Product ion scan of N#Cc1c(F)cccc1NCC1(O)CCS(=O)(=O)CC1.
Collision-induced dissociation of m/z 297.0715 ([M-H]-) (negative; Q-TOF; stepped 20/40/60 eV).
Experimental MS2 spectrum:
large (30-100%): m/z 120.0262 [C7H3FN-] 135.0366 [C7H4FN2-] 233.1096 [C13H14FN2O-] 297.0720 [C13H14FN2O3S-]
medium (5-30%): m/z 63.9636 [O2S-] 115.0308 147.0124 [C5H7O3S-] 149.0521 [C8H6FN2-] 203.0620 [C11H8FN2O-]
small (0-5%): m/z 83.0511 [C5H7O-] 93.0015 [C2H5O2S-] 100.0199 205.0775 [C11H10FN2O-]
CCS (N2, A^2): 164.6
